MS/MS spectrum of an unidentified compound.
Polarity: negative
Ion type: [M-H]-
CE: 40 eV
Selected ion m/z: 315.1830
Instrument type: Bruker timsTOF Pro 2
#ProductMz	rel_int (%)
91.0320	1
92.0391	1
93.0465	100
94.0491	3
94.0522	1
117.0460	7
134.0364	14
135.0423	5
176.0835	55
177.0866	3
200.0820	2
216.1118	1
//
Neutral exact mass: 316.1899
Q: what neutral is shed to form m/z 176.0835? C8H13NO
What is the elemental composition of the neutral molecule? C17H24N4O2
Hydrogen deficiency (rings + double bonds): 8
Functional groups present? amide, lactam, pyridine
Resolved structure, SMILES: C=CCNC(=O)c1ccc(NC2CC(=O)N(C(C)(C)C)C2)nc1
